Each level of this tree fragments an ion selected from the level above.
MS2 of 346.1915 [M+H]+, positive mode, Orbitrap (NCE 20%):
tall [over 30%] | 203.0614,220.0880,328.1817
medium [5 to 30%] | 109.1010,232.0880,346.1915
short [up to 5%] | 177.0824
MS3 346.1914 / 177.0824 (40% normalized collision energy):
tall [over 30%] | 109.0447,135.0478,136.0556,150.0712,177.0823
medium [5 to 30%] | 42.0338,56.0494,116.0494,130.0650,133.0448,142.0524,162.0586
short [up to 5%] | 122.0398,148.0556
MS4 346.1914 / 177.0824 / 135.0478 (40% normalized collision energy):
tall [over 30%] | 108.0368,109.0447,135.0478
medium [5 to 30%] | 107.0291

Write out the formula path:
C19H25FN3O2+, minus C9H15NO2 gives C10H10FN2+, minus C2H4N gives C8H6FN+
{"formula": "C19H24FN3O2", "smiles": "Cn1cc(-c2ccc(F)c(C(=O)NCC3(C)CCCCC3O)c2)cn1", "name": "2-fluoro-N-[(2-hydroxy-1-methylcyclohexyl)methyl]-5-(1-methyl-1H-pyrazol-4-yl)benzamide"}
